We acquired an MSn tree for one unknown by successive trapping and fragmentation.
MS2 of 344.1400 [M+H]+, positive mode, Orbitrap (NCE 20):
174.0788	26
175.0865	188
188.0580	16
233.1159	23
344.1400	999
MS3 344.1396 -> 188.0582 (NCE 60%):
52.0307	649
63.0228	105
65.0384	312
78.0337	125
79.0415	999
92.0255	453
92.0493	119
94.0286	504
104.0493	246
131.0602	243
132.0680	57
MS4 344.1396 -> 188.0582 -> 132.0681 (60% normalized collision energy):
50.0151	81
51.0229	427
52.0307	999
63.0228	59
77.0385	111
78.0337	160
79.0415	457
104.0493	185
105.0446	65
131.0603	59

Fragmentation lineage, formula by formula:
C18H19FN3O3+ -(C8H11FNO)-> C10H8N2O2+ -(C2O2)-> C8H8N2+
Formula	C18H18FN3O3
Smiles	Cn1cc(-c2ccco2)nc1CCNC(=O)COc1ccc(F)cc1
